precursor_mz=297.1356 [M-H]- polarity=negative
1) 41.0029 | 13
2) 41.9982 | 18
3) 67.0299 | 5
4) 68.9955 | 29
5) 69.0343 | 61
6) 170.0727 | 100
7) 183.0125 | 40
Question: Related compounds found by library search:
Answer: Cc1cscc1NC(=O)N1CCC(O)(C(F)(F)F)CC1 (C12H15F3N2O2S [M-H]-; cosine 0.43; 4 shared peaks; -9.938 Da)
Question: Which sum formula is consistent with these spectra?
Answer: C16H18N4O2
Question: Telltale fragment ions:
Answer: 41.9982 = cyanate
Question: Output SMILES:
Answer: NC(=O)C1(O)CCN(c2ccnc(-c3ccccc3)n2)CC1
Question: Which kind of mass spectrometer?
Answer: Orbitrap ID-X
Question: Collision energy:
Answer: NCE 60%
